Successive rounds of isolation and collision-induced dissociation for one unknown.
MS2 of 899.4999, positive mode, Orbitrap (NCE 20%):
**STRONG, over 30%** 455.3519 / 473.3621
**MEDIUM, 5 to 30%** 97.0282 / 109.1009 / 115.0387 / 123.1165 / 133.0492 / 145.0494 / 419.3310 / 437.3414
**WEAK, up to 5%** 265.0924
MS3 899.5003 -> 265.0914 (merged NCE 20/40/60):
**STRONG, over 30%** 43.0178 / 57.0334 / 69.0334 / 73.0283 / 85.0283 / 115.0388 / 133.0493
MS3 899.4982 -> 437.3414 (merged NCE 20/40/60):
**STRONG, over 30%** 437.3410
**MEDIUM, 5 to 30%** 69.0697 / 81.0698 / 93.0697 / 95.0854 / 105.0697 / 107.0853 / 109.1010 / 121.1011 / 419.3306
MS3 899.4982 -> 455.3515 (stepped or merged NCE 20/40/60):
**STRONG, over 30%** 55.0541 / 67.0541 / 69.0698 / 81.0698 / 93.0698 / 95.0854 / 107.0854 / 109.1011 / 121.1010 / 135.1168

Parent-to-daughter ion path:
C46H75O17+ -(C16H30O15)-> C30H45O2+
C46H75O17+ -(C16H28O14)-> C30H47O3+
ADDUCT: [M+H]+
FORMULA: C46H74O17
CLASS: Lipids and lipid-like molecules > Prenol lipids
NP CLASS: Terpenoids / Triterpenoids / Dammarane and Protostane triterpenoids
NAME: Bacopasaponin C
SMILES: CC(C)=CC1COC23CC4(CO2)C(CCC2C5(C)CCC(OC6OCC(O)C(OC7OC(CO)C(O)C(O)C7O)C6OC6OC(CO)C(O)C6O)C(C)(C)C5CCC24C)C3C1(C)O
